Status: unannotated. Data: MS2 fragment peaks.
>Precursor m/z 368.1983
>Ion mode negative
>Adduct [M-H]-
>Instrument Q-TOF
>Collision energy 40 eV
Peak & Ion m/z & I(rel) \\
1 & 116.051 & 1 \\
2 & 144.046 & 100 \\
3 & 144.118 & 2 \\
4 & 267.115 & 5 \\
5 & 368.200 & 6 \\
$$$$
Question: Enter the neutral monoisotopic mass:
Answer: 369.2052
Question: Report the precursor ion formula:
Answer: C21H26N3O3-
Question: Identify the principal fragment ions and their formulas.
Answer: 267.115 C16H15N2O2-; 144.046 C9H6NO-
Question: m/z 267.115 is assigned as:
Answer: C16H15N2O2-
Question: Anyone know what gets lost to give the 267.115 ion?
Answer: C5H11NO
Question: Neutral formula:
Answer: C21H27N3O3
Question: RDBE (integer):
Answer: 10
Question: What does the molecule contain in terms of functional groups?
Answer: amide, benzene ring, pyridine
Question: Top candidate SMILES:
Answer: CCN(CC)C(=O)C1(NC(=O)c2cc3ccccc3c(=O)[nH]2)CCCCC1
